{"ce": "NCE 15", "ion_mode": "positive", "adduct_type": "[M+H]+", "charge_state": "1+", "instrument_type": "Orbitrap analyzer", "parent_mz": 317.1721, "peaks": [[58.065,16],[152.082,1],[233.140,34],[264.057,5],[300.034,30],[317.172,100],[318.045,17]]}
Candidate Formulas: C15H20N6O2 (+0.2 ppm), C10H23F3N6S (-2.8 ppm), C14H24N2O6 (+4.4 ppm); 14 CHNOPSFCl formulas within 5 ppm
Formula: C15H20N6O2
Smiles: c1cnc(N2CC3CN(Cc4nc(C)no4)CC3C2)nc1OC
